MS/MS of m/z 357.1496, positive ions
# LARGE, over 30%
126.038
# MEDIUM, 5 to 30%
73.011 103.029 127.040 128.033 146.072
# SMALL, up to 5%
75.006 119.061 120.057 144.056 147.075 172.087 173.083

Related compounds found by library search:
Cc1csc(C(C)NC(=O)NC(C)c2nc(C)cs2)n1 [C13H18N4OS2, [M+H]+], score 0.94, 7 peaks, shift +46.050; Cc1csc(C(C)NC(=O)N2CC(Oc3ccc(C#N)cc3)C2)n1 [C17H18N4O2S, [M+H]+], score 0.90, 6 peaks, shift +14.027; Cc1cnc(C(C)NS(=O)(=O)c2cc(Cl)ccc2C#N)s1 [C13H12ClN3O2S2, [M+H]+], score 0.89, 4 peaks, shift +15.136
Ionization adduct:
[M+H]+
MONOISOTOPIC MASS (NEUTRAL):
356.1419
Identify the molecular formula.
C17H20N6OS
Top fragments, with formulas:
146.072 C8H8N3+, 126.038 C6H8NS+, 119.061 C7H7N2+, 103.029 C6H3N2+
Putative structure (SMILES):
Cc1csc(C(C)NC(=O)N2CCN(c3ccc(C#N)cn3)CC2)n1
Instrument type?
Bruker timsTOF Pro 2
Collision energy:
60 eV
CCS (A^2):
177.3
